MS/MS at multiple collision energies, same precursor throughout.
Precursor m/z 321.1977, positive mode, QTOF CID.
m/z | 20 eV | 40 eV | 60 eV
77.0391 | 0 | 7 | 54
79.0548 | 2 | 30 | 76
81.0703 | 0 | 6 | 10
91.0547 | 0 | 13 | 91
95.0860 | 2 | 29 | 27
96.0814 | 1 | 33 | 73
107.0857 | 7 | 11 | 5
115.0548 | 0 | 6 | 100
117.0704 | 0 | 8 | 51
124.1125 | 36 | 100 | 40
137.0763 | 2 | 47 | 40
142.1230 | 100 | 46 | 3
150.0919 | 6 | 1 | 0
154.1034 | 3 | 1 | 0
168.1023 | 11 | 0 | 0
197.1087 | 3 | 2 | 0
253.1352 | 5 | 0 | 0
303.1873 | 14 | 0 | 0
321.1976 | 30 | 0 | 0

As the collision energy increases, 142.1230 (C8H16NO+) gives way to 115.0548 (C9H7+) as the dominant ion.
Adduct: [M+H]+
Fragments: 303.1873 C18H24FN2O+, 168.1023 C9H14NO2+, 142.1230 C8H16NO+, 137.0763 C9H10F+, 124.1125 C8H14N+, 117.0704 C9H9+, 115.0548 C9H7+, 107.0857 C8H11+
Formula: C18H25FN2O2
Smiles: c1(C)ccc(F)c(CCNC(=O)N2CCC(O)CC23CCC3)c1
